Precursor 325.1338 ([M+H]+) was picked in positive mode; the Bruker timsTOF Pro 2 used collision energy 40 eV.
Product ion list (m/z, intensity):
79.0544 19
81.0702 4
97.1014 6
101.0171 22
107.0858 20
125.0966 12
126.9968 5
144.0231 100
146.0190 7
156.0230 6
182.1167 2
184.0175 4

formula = C14H20N4O3S
smiles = NC(=O)c1cnc(NC(=O)CNC(=O)CCC2CCCC2)s1
